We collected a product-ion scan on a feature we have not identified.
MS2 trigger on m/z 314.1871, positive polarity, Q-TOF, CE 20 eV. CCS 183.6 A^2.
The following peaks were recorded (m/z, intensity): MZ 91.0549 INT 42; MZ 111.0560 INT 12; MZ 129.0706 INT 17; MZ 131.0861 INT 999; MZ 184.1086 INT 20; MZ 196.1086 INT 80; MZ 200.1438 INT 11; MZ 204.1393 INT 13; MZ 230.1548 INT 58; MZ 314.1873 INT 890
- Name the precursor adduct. [M+H]+
- Candidate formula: C18H23N3O2
- Structural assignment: Cc1nnc(C2CN(CCC=Cc3ccccc3)CC(C)O2)o1
- Any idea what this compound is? (2R,6R)-2-methyl-6-(5-methyl-1,3,4-oxadiazol-2-yl)-4-(4-phenylbut-3-en-1-yl)morpholine
